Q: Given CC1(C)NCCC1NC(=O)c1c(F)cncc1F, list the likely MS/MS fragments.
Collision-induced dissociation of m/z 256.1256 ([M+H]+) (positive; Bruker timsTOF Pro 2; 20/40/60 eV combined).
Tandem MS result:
ABUNDANT at m/z 142.0106; 239.1000; 256.1262.
LESS ABUNDANT at m/z 98.0969; 114.0155; 159.0372; 179.0990; 211.0687; 227.1001.
LOW ABUNDANCE at m/z 79.0543; 81.0704; 82.0666; 87.0043; 199.1049.
Ion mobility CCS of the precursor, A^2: 154.5
